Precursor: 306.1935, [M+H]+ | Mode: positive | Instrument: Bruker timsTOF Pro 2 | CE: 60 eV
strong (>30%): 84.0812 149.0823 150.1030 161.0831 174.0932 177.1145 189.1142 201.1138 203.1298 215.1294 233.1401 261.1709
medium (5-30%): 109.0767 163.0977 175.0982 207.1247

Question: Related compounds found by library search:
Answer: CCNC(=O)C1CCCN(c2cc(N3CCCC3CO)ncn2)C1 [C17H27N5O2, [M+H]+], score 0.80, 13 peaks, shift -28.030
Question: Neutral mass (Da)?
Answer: 305.1852
Question: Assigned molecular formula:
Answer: C15H23N5O2
Question: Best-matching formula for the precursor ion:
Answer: C15H24N5O2+
Question: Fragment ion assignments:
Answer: 233.1401 C12H17N4O+, 203.1298 C11H15N4+, 189.1142 C10H13N4+, 161.0831 C8H9N4+, 149.0823 C7H9N4+
Question: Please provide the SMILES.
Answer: NC(=O)C1CCCN(c2cc(N3CCCC3CO)ncn2)C1
